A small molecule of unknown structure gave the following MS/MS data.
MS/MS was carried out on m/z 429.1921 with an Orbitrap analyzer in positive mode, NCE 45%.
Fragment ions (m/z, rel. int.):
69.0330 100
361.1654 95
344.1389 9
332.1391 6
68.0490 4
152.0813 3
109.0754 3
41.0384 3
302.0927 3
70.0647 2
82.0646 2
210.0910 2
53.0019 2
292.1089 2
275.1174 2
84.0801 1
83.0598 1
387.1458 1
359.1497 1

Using [M+H]+, the arithmetic 429.1921 - 1.0073 gives 428.1848 Da for M.
The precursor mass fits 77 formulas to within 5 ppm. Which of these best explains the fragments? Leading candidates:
C25H24N4O3 0.0 ppm, 100%
C16H26FN8O3P -0.3 ppm, 100%
C15H22F2N10O3 +0.9 ppm, 100%
C18H24N10OS -1.6 ppm, 100%
C20H25ClN8O +2.0 ppm, 100%
Equal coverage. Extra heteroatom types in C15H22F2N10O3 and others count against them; C25H24N4O3 stands (0.0 ppm, RDBE 16).
Sub-formulas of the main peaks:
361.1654 C21H21N4O2+, loss of C4H4O
344.1389 C21H18N3O2+, loss of C4H7NO
332.1391 C20H18N3O2+, loss of C5H7NO
152.0813 C7H10N3O+, loss of C18H15NO2
69.0330 C4H5O+, loss of C21H20N4O2
68.0490 C4H6N+, loss of C21H19N3O3
Proposed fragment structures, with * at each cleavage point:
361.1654 *N1CCC(Cc2n[nH]c(=O)n2-c2ccc(-c3ccc4occc4c3)cc2)C1
344.1389 *CCC(C*)Cc1n[nH]c(=O)n1-c1ccc(-c2ccc3occc3c2)cc1
69.0330 *C(=O)C1CC1
68.0490 *C1CCN(*)C1
The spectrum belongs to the C25H24N4O3 compound C1(C(=O)N2CCC(Cc3n[nH]c(=O)n3-c3ccc(-c4ccc5occc5c4)cc3)C2)CC1.
